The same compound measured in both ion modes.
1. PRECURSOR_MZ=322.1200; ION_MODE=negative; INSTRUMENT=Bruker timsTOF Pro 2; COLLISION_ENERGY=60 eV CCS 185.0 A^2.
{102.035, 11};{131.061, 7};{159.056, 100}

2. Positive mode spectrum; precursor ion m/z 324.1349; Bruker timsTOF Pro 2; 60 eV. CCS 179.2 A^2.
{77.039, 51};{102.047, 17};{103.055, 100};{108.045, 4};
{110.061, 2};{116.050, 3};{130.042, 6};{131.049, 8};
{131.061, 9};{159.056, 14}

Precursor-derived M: 323.1273 from 322.1200 as [M-H]-; 323.1276 from 324.1349 as [M+H]+.
Formula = C18H17N3O3
Fragments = from the [M+H]+ precursor, 159.056 C9H7N2O+, 131.061 C8H7N2+, 103.055 C8H7+, 102.047 C8H6+, 77.039 C6H5+
Smiles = C(C)Oc1ccc(NC(=O)Cc2n[nH]c(=O)c3ccccc23)cc1
